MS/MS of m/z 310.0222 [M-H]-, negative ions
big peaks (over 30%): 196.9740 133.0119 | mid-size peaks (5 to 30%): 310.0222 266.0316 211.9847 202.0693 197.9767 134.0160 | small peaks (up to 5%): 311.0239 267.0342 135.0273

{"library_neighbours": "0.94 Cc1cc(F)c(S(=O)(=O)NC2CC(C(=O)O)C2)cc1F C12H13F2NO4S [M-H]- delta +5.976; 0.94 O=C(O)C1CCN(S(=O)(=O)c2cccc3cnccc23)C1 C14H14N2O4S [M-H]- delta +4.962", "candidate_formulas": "C8H14ClF3NO4P (-2.0 ppm), C13H13NO4S2 (+2.8 ppm), C11H16ClFNO2PS (-5.5 ppm), C8H11F2N5O2S2 (-8.8 ppm), C9H6F5N5S (+9.9 ppm); 70 CHNOPSFCl formulas within 10 ppm", "formula": "C13H13NO4S2", "smiles": "C(=O)(O)C1CC(NS(=O)(=O)c2csc3ccccc23)C1", "name": "3-(1-benzothiophene-3-sulfonamido)cyclobutane-1-carboxylic acid", "instrument": "Bruker timsTOF Pro 2", "collision_energy": "20 eV", "ccs": "167.8"}
